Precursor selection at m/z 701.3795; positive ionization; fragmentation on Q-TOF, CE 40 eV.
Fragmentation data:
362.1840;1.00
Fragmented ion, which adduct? [2M+Na]+
Determine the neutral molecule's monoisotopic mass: 339.1947
What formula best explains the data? C20H25N3O2
How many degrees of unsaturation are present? 10
